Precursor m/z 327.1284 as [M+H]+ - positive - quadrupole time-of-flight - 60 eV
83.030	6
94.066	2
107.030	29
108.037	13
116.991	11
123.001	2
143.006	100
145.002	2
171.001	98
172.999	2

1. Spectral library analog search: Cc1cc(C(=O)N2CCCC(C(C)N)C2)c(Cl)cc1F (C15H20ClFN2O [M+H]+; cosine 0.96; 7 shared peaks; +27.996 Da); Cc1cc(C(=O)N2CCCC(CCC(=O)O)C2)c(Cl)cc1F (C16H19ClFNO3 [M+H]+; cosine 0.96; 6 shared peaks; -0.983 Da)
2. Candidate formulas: C18H24Cl2O (+2.2 ppm), C17H18N4OS (+3.0 ppm), C16H20ClFN2O2 (+4.3 ppm), C16H17F3N2O2 (-9.5 ppm); 54 CHNOPSFCl formulas within 10 ppm
3. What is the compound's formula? C16H20ClFN2O2
4. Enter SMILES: Cc1ccc(C(=O)N2CCC3(CC2)CNCCO3)c(F)c1Cl
